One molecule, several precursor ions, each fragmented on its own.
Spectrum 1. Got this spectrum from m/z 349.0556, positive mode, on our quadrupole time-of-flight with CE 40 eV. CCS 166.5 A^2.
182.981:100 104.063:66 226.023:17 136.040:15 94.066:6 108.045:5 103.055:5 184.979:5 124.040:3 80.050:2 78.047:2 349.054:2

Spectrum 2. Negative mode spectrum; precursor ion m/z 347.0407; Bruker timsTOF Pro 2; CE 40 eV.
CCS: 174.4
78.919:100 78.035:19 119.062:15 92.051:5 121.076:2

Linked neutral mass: 348.0483 from 349.0556 as [M+H]+; 348.0480 from 347.0407 as [M-H]-
Q: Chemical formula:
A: C16H17BrN2O2
Q: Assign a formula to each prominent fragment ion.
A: from the [M-H]- precursor, 119.062 C7H7N2-; 92.051 C6H6N-; 78.919 Br-; 78.035 C5H4N-
Q: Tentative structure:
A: CN(CCc1ccc(Br)cc1)Cc1ncccc1C(=O)O
